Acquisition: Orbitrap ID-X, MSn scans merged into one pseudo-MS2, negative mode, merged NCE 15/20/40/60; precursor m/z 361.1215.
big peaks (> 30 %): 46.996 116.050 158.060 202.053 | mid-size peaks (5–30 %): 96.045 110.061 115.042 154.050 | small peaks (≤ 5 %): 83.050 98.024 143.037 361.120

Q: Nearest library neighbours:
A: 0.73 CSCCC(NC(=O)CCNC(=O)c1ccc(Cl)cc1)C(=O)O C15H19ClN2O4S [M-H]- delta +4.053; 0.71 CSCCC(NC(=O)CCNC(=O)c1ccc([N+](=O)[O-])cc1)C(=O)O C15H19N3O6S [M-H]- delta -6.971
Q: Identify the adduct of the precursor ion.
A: [M-H]-
Q: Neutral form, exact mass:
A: 362.1300
Q: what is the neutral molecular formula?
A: C18H22N2O4S
Q: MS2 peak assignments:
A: 202.053 C8H12NO3S-; 158.060 C10H8NO-; 154.050 C7H8NO3-; 116.050 C8H6N-; 115.042 C8H5N-; 110.061 C6H8NO-; 96.045 C5H6NO-; 46.996 CH3S-
Q: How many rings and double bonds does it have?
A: 9
Q: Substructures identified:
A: carboxylic acid; amide; ketone; thioether; benzene ring; indole
Q: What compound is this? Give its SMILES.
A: CSCCC(NC(=O)CCn1cc(C(C)=O)c2ccccc21)C(=O)O
